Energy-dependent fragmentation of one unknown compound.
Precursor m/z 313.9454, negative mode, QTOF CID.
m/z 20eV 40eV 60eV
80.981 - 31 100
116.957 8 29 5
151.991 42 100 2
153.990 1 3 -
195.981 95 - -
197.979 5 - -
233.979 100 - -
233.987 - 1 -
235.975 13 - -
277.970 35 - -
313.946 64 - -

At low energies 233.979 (C11H5ClNOS-) dominates the spectrum; 80.981 (C4HS-) does so at high energies.
{"adduct": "[M-H]-", "formula": "C12H7Cl2NO3S", "smiles": "O=C(O)c1ccc(Cl)c(NC(=O)c2ccc(Cl)s2)c1", "name": "4-chloro-3-(5-chlorothiophene-2-amido)benzoic acid"}
